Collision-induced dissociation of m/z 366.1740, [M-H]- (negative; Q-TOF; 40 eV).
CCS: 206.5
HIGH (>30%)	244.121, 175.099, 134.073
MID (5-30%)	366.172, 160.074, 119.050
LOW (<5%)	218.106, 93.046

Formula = C20H22FN5O
Fragments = 244.121 C12H14N5O-; 218.106 C10H12N5O-; 175.099 C9H11N4-; 134.073 C7H8N3-; 93.046 C5H5N2-
Smiles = Cc1nn(C)c(C)c1-c1cc(C(=O)NC2CC(c3ccccc3F)C2)[nH]n1
